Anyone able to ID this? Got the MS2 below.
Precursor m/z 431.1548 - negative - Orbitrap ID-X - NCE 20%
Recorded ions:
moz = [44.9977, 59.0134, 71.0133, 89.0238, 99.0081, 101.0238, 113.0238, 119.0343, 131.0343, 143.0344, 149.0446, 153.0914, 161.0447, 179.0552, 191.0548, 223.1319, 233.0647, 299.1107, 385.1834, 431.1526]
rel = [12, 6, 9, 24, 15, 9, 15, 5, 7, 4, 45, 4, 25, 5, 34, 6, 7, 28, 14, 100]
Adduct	[M-H]-
Formula	C19H28O11
Smiles	C1(O)(CO)COC(OC2C(OCCc3ccc(O)cc3)OC(CO)C(O)C2O)C1O
Name	Darendoside A
